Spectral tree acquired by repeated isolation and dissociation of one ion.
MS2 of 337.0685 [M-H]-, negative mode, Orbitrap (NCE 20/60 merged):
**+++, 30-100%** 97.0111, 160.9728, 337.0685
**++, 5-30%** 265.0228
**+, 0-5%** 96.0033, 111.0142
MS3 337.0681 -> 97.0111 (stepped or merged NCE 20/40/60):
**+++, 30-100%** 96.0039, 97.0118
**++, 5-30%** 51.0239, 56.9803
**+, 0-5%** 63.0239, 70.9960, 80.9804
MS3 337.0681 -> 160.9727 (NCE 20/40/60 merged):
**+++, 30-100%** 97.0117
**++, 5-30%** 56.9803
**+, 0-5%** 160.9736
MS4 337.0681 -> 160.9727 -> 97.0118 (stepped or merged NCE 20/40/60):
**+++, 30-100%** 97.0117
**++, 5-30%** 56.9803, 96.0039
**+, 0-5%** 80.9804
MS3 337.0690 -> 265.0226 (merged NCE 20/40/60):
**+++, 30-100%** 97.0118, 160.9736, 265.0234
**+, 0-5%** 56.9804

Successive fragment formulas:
C15H17N2O3S2- -(C10H12N2O3S)-> C5H5S-
C15H17N2O3S2- -(C10H12N2O)-> C5H5O2S2- -(O2S)-> C5H5S-
C15H17N2O3S2- -(C3H6NO)-> C12H11NO2S2-
Deduce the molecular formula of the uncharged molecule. C15H18N2O3S2
Compound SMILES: Cc1ccc(S(=O)(=O)Nc2ccc(CC(=O)N(C)C)cc2)s1
